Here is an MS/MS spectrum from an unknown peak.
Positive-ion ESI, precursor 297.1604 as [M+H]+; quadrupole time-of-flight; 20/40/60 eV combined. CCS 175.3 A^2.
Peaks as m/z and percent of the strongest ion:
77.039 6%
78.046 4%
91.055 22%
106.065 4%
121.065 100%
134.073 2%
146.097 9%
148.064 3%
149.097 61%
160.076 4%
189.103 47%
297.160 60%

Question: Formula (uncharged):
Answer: C18H20N2O2
Question: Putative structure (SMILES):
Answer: CCC(Nc1ccc2c(c1)C(=O)NC2)c1ccc(OC)cc1
